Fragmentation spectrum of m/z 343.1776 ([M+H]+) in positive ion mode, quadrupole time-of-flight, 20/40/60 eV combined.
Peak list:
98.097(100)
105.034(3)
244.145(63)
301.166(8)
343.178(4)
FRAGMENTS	301.166 C16H21N4O2+, 244.145 C14H18N3O+, 105.034 C7H5O+, 98.097 C6H12N+
FORMULA	C18H22N4O3
RDBE	10
GROUPS	amide; benzene ring
SMILES	CC(=O)NCC(=O)N1CCCCCC1c1noc(-c2ccccc2)n1
